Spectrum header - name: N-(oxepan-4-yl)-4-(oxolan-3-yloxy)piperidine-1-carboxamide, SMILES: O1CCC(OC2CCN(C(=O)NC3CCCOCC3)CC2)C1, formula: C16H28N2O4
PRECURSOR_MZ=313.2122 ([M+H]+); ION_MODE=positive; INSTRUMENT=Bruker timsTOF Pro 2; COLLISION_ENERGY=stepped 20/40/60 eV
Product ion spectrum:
[71.050, 8]
[81.071, 4]
[84.082, 58]
[99.081, 2]
[110.061, 3]
[128.071, 19]
[172.134, 66]
[198.113, 24]
[225.160, 7]
[313.213, 100]
